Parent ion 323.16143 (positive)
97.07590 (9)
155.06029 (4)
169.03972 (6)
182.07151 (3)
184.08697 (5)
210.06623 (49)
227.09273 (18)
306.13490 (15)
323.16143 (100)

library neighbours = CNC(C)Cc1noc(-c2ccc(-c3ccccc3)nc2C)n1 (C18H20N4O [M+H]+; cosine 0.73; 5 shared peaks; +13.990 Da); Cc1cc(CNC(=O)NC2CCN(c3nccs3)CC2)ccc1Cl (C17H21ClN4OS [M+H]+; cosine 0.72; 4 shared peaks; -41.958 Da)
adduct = [M+H]+
candidate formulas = C17H18N6O (-0.2 ppm), C9H19F5N6O (+0.3 ppm), C17H26N2S2 (+1.3 ppm), C14H27FN2OS2 (-2.3 ppm); 20 CHNOPSFCl formulas within 5 ppm
formula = C17H18N6O
fragments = 306.13490 C17H16N5O+, 227.09273 C12H11N4O+, 210.06623 C12H8N3O+, 184.08697 C11H10N3+, 97.07590 C5H9N2+
groups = amide, aniline nitrogen, benzene ring, pyrazole, pyrimidine
smiles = Cc1cc(Nc2ccc(C(N)=O)cc2)nc(-n2nc(C)cc2C)n1
instrument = Orbitrap ID-X
collision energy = stepped or merged NCE 20/45/60
